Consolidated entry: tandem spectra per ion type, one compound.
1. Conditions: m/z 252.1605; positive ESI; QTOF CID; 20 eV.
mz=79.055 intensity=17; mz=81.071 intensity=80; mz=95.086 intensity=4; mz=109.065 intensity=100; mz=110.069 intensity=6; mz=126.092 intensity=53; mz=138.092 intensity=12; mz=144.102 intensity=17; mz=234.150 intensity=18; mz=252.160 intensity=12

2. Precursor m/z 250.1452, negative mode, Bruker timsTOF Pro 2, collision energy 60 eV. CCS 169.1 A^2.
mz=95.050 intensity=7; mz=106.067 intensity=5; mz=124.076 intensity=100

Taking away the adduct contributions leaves 251.1532 from 252.1605 as [M+H]+, 251.1525 from 250.1452 as [M-H]-.
- State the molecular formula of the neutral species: C14H21NO3
- Main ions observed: from the [M+H]+ precursor, 234.150 C14H20NO2+, 144.102 C7H14NO2+, 126.092 C7H12NO+, 109.065 C7H9O+, 81.071 C6H9+
- Inferred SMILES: O=C(O)C(CNC(=O)C1CC2(CC2)C1)CC1CC1
